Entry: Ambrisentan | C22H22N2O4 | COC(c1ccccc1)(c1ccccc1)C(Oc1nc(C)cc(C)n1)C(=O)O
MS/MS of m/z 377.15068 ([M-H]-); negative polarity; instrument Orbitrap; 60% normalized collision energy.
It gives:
192.08085: 100, 41.99804: 93, 195.08043: 75, 218.09650: 73, 123.05566: 46, 167.08577: 24, 80.04987: 24, 133.04007: 22, 191.08622: 19, 194.09587: 14
